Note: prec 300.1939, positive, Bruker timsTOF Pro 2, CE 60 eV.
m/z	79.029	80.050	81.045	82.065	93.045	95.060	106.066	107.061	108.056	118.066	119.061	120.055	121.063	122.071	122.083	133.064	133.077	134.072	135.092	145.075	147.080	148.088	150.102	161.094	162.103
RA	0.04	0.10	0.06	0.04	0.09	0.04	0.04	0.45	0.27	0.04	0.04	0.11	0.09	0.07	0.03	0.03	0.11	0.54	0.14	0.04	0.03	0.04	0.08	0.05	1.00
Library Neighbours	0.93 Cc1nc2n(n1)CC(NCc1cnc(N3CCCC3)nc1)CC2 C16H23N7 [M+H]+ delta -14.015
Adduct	[M+H]+
Candidate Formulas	C15H21N7 (+2.6 ppm), C14H26ClN5 (-3.5 ppm), C14H25N3O4 (+7.1 ppm), C9H26ClN7O2 (+9.9 ppm); 15 CHNOPSFCl formulas within 10 ppm
Formula	C15H21N7
Fragments	162.103 C9H12N3+; 134.072 C7H8N3+; 120.055 C6H6N3+; 108.056 C5H6N3+; 107.061 C6H7N2+
Name	N-{[2-(pyrrolidin-1-yl)pyrimidin-5-yl]methyl}-5H,6H,7H,8H-[1,2,4]triazolo[1,5-a]pyridin-6-amine
Smiles	c1nc2n(n1)CC(NCc1cnc(N3CCCC3)nc1)CC2
